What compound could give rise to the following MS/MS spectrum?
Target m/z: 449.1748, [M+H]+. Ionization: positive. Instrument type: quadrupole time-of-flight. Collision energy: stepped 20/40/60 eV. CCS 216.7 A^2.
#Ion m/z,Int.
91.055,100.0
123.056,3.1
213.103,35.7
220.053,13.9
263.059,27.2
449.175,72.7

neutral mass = 448.1666
precursor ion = C25H26ClN4O2+
fragments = 263.059 C13H12ClN2O2+, 220.053 C12H11ClNO+, 123.056 C6H7N2O+, 91.055 C7H7+
diagnostic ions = 91.055 = benzyl/tropylium
formula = C25H25ClN4O2
rdbe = 15
groups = amide; benzene ring; piperidine; pyrazole; aryl chloride
smiles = Cc1nn(Cc2ccccc2)c(C)c1C(=O)N1CCC(c2nc3cc(Cl)ccc3o2)CC1
